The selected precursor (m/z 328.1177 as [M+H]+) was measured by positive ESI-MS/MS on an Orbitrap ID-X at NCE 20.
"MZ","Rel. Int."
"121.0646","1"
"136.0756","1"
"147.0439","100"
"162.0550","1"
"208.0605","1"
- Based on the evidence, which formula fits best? C18H17NO5
- Peak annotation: 147.0439 C9H7O2+
- Likely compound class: Carboxylic acids and derivatives / Amino acids, peptides, and analogues
- Give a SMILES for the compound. Oc1ccc(CC(NC(=O)C=Cc2ccc(O)cc2)C(=O)O)cc1
- Chemical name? (2S)-3-(4-hydroxyphenyl)-2-[3-(4-hydroxyphenyl)prop-2-enamido]propanoic acid
- Literature-reported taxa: Theobroma cacao, Allium atroviolaceum
